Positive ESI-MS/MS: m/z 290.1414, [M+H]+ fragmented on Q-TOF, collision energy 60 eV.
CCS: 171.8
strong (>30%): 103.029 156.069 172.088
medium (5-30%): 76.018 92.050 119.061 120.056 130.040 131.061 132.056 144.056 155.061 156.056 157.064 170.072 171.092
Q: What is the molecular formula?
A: C17H15N5
Q: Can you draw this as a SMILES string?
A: N#Cc1ccc(N2CCCC2c2nc3ccccc3[nH]2)nc1
